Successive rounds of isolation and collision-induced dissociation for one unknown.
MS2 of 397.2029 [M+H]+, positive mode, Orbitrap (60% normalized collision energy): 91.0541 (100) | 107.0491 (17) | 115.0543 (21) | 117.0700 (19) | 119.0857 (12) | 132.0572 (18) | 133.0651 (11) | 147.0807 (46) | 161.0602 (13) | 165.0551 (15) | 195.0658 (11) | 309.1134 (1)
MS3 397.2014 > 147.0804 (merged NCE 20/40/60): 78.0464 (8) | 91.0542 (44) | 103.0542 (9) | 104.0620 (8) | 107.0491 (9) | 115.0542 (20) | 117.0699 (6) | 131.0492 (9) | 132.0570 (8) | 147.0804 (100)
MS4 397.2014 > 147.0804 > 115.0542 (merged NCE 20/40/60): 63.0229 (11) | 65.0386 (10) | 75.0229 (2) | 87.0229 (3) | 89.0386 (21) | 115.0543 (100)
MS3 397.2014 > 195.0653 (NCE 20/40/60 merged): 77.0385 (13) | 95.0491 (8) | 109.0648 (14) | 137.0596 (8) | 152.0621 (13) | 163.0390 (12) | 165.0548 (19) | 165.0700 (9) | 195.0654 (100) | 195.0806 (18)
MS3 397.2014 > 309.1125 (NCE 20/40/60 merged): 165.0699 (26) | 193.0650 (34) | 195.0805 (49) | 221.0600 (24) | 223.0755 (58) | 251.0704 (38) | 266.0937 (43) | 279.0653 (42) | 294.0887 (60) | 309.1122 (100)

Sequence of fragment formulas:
C24H29O5+ -(C14H18O4)-> C10H11O+ -(CH4O)-> C9H7+
C24H29O5+ -(C14H18O)-> C10H11O4+
C24H29O5+ -(C5H12O)-> C19H17O4+
formula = C24H28O5
smiles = COc1ccc(C=CC(=O)c2c(OC)cc(OC)c(CC=C(C)C)c2OC)cc1
name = (E)-3-(4-methoxyphenyl)-1-[2,4,6-trimethoxy-3-(3-methylbut-2-enyl)phenyl]prop-2-en-1-one
